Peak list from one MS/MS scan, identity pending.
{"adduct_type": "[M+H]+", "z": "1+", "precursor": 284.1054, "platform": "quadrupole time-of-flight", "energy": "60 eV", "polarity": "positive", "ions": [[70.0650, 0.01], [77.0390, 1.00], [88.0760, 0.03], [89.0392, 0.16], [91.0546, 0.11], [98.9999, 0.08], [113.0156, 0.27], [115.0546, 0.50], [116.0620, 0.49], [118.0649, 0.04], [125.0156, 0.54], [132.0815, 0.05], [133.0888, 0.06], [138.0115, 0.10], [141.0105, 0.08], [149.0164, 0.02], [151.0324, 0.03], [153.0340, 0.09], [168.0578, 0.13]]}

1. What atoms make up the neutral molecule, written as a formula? C14H18ClNO3
2. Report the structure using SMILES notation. CCC(NC(=O)C(C)C)(C(=O)O)c1ccc(Cl)cc1
3. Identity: 2-(4-chlorophenyl)-2-(2-methylpropanamido)butanoic acid
